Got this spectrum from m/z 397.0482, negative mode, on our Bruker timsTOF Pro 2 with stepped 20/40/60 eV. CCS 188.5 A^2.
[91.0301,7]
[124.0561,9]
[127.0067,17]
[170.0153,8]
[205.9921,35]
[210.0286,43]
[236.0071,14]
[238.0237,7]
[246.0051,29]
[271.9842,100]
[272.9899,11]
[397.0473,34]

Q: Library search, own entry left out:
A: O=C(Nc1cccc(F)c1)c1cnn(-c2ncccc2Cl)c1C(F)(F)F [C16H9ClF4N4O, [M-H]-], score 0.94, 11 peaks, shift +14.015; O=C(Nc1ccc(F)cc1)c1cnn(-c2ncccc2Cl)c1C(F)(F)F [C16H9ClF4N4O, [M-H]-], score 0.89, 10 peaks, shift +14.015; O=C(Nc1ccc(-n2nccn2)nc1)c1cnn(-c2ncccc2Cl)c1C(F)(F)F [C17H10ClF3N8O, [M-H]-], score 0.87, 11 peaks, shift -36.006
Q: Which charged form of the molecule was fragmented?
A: [M-H]-
Q: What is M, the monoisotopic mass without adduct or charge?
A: 398.0558
Q: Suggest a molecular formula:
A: C17H11ClF4N4O
Q: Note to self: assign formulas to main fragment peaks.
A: 271.9842 C10H2ClF3N3O-, 246.0051 C9H4ClF3N3-, 236.0071 C10HF3N3O-, 210.0286 C9H3F3N3-, 205.9921 C9H2ClFN3-
Q: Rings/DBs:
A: 12
Q: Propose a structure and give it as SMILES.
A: Cc1cc(F)cc(NC(=O)c2cnn(-c3ncccc3Cl)c2C(F)(F)F)c1
Q: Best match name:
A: 1-(3-chloropyridin-2-yl)-N-(3-fluoro-5-methylphenyl)-5-(trifluoromethyl)-1H-pyrazole-4-carboxamide
